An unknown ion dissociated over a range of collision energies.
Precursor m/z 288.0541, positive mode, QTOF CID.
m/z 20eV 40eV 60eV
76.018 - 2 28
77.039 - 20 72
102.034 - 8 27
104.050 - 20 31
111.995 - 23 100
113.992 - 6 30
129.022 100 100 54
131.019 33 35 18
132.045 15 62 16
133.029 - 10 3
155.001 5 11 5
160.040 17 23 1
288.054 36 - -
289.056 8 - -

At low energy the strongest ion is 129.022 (C5H6ClN2+), but at high energy 111.995 (C5H3ClN+) outgrows it.
{"adduct": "[M+H]+", "fragments": "160.040 C9H6NO2+; 155.001 C6H4ClN2O+; 132.045 C8H6NO+; 129.022 C5H6ClN2+; 111.995 C5H3ClN+; 104.050 C7H6N+; 102.034 C7H4N+; 77.039 C6H5+", "formula": "C14H10ClN3O2", "smiles": "O=C(Cc1noc2ccccc12)Nc1ccc(Cl)cn1"}
